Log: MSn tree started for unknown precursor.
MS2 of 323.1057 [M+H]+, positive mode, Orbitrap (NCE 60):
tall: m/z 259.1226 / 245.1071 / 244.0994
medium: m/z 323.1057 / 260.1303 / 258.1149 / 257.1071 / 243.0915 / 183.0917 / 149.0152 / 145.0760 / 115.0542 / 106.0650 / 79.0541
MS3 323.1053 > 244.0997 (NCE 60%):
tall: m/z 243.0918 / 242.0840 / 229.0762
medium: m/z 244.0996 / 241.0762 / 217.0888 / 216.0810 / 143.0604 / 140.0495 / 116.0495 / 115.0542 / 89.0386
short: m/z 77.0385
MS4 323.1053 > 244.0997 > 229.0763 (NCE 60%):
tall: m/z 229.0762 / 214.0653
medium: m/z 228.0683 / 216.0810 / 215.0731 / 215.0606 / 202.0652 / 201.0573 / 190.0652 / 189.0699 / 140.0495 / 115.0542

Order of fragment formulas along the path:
C18H16ClN4+ -(CH4ClN2)-> C17H12N2+ -(CH3)-> C16H9N2+
- Molecular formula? C18H15ClN4
- Please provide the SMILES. Cc1cc2c(cc1Cl)Nc1cc(-c3ccccc3)nnc1N2C
